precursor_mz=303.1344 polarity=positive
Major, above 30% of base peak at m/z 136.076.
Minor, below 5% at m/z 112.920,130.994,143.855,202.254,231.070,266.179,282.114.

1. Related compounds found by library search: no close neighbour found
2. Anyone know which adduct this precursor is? [M+H]+
3. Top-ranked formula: C16H18N2O4
4. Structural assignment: CC(C)c1[nH]ccc1C(=O)N1CCc2occc2C1C(=O)O
5. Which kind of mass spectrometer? Bruker timsTOF Pro 2
6. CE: 20 eV
7. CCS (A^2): 240.7
